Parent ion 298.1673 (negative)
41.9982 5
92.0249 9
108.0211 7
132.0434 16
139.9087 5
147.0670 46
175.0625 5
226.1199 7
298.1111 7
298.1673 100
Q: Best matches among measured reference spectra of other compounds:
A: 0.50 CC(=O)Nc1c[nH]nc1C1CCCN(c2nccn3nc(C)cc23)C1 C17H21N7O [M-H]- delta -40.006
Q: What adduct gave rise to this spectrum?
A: [M-H]-
Q: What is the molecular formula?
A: C16H21N5O
Q: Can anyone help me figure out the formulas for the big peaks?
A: 175.0625 C8H7N4O-; 147.0670 C7H7N4-; 132.0434 C6H4N4-; 92.0249 C4H2N3-; 41.9982 CNO-
Q: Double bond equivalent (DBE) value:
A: 9
Q: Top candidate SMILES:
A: Cn1ccc(-c2[nH]ncc2C(=O)NC2CC23CCCCC3)n1
Q: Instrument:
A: Orbitrap ID-X
Q: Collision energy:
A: stepped or merged NCE 20/45/60
